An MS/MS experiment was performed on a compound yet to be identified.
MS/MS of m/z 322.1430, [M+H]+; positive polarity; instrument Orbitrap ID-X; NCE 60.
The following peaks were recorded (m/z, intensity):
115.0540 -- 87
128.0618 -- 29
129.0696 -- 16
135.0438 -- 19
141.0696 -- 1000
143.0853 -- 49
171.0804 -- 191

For [M+H]+ the neutral molecule weighs 322.1430 - 1.0073 = 321.1357.
How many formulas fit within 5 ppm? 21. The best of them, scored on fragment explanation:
C14H20N5O2P +0.8 ppm, 100%
C20H19NO3 -2.4 ppm, 100%
C13H16FN7O2 +2.4 ppm, 100%
Candidate C20H19NO3 preferred (-2.4 ppm, RDBE 12); candidates such as C14H20N5O2P achieve the same coverage only with more heteroatom kinds.
Product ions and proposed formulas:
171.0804 C12H11O+, loss of C8H9NO2
143.0853 C11H11+, loss of C9H9NO3
141.0696 C11H9+, loss of C9H11NO3
115.0540 C9H7+, loss of C11H13NO3
Structural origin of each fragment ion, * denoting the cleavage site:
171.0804 *Cc1c(OC)ccc2ccccc12
143.0853 *Cc1c(*)ccc2ccccc12
141.0696 *Cc1c(*)ccc2ccccc12
Pretty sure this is COc1ccc2ccccc2c1CNCc1ccc2c(c1)OCO2 - formula checks out as C20H19NO3.
